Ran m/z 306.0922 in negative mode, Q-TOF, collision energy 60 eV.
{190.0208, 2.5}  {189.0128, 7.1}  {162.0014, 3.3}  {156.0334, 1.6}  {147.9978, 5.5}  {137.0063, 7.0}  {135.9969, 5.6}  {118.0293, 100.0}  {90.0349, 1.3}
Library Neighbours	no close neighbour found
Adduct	[M-H]-
Candidate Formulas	C14H17N3O3S (+1.3 ppm), C11H18FN3O4S (-2.4 ppm), C13H22ClNO3S (-4.6 ppm), C11H15F2N3O5 (+4.9 ppm); 46 CHNOPSFCl formulas within 10 ppm
Formula	C14H17N3O3S
Fragments	189.0128 C9H5N2OS-; 147.9978 C6H2N3S-; 135.9969 C5H2N3S-
Name	3-(1-hydroxypropan-2-yl)-1-[4-(4-methoxyphenyl)-1,3-thiazol-2-yl]urea
Smiles	COc1ccc(-c2csc(NC(=O)NC(C)CO)n2)cc1
